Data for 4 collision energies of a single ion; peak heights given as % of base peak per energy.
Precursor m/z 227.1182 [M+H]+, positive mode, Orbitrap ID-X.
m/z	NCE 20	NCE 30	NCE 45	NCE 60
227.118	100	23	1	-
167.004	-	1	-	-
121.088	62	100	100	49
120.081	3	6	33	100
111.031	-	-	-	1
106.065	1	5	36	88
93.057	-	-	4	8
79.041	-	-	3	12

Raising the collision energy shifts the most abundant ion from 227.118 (C14H15N2O+) to 120.081 (C8H10N+).
FORMULA: C14H14N2O
CLASS: Organooxygen compounds / Carbonyl compounds
SMILES: c1ccncc1C(C)(C)C(=O)c1cccnc1
NAME: metyrapone
